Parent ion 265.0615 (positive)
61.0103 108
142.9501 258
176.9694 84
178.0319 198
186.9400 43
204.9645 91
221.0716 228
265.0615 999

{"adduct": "[M+Na]+", "neutral_mass": "242.0725", "formula": "C10H14N2O3S", "fragments": "221.0716 C9H14N2NaOS+; 178.0319 C9H8NOS+", "neutral_losses": "CO2 (carbon dioxide) to 221.0716", "groups": "carboxylic acid; amide; thiazole", "smiles": "CC(C)(C)C(=O)Nc1nc(CC(=O)O)cs1", "instrument": "Orbitrap ID-X", "collision_energy": "NCE 30%"}
